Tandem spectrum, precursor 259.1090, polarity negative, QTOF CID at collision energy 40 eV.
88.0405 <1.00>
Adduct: [M-H]-
Neutral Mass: 260.1161
Candidate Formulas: C14H16N2O3 (+0.7 ppm), C11H20ClF3O (+3.1 ppm), C14H16F4 (-9.8 ppm); 18 CHNOPSFCl formulas within 10 ppm
Formula: C14H16N2O3
Groups: carboxylic acid, amide, benzene ring, indole
Smiles: CC(NC(=O)Cc1cn(C)c2ccccc12)C(=O)O
